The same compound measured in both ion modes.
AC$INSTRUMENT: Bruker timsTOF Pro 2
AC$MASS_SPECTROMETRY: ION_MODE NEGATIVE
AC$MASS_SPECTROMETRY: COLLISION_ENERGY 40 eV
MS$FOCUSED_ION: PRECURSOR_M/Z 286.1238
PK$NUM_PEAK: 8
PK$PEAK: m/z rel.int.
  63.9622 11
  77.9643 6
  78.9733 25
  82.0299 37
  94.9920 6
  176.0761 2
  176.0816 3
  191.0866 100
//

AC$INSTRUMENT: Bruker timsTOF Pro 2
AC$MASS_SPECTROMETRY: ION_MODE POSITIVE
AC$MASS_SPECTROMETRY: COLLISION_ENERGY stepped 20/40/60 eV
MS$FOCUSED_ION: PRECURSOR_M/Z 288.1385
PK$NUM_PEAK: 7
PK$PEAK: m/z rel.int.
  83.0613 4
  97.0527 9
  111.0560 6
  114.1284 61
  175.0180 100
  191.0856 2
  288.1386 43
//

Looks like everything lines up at 287.1311 from 286.1238 as [M-H]-; 287.1312 from 288.1385 as [M+H]+ neutral.
Candidate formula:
C12H21N3O3S
Fragmentation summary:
from the [M+H]+ precursor, 175.0180 C5H7N2O3S+; 114.1284 C7H16N+; 111.0560 C5H7N2O+; 97.0527 C5H7NO+; 83.0613 C4H7N2+
Can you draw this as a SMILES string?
CCC1CCN(S(=O)(=O)NCc2ocnc2C)CC1
